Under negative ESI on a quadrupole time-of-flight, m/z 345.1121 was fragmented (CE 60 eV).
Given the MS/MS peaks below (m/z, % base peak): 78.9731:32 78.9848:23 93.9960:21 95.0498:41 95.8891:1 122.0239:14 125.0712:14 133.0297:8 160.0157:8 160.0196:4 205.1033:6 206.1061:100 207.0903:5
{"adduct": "[M+HCOO]-", "neutral_mass": "300.1144", "fragments": "206.1061 C11H14N2O2-, 95.0498 C6H7O-, 78.9731 HNO2S-", "formula": "C13H20N2O4S", "rdbe": "5", "smiles": "Cc1coc(C)c1C(=O)NCC1CCN(S(C)(=O)=O)C1"}
